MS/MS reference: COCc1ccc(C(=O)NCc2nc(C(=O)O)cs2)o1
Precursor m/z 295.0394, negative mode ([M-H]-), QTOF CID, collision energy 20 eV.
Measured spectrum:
s [above 30% of base peak] at m/z 251.050.
m [5-30%] at m/z 71.994 / 164.016 / 177.996 / 178.051 / 210.020 / 210.025.
Collision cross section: 169.3
